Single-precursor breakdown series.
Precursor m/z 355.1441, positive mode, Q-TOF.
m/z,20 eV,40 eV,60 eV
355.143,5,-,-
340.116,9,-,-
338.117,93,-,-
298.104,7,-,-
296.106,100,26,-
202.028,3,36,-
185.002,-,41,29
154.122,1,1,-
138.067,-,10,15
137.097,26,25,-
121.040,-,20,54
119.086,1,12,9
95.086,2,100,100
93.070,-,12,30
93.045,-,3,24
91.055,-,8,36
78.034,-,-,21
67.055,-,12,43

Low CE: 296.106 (C13H18N3O3S+) most intense. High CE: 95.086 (C7H11+) most intense.
Q: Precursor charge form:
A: [M+H]+
Q: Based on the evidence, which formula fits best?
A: C15H22N4O4S
Q: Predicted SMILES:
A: O=S(N)(=O)c1cc(C(=O)NC(CC(N)=O)C2CCCCC2)ccn1
